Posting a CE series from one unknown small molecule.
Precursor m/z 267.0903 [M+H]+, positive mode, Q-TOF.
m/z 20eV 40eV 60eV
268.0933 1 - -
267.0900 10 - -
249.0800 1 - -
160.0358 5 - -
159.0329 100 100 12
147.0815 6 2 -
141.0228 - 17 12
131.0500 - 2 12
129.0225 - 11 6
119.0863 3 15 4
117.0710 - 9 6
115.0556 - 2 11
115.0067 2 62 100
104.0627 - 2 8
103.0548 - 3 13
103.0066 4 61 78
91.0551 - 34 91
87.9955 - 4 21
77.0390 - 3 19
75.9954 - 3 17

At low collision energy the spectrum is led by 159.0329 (C6H8ClN2O+); at high energy, 115.0067 (C4H4ClN2+) takes over.
{"fragments": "159.0329 C6H8ClN2O+; 141.0228 C6H6ClN2+; 131.0500 C9H7O+; 129.0225 C5H6ClN2+; 119.0863 C9H11+; 115.0556 C9H7+; 115.0067 C4H4ClN2+; 103.0548 C8H7+", "formula": "C13H15ClN2O2", "smiles": "Cc1cccc(OCC(O)Cn2cc(Cl)cn2)c1"}
